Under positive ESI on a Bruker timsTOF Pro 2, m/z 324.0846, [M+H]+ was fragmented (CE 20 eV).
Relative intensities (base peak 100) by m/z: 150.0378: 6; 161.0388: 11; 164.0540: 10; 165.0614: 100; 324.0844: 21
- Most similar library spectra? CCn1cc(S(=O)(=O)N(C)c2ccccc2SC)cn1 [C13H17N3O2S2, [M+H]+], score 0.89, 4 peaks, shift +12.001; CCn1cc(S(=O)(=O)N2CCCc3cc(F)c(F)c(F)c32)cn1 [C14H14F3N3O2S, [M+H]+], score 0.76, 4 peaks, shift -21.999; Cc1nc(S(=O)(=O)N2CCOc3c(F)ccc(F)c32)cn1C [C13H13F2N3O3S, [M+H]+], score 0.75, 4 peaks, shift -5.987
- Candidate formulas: C7H14F4N5O3P (+0.9 ppm), C22H13NS (+1.4 ppm), C10H18Cl2F3N3O (-1.8 ppm), C14H9N7O3 (+2.0 ppm), C14H17N3O2S2 (+3.4 ppm); 73 CHNOPSFCl formulas within 10 ppm
- MolecularFormula: C14H17N3O2S2
- Give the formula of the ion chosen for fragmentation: C14H18N3O2S2+
- Top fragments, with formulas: 165.0614 C9H11NS+; 164.0540 C9H10NS+; 150.0378 C8H8NS+
- Give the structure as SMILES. Cc1n[nH]c(C)c1S(=O)(=O)N1c2ccccc2SCC1C
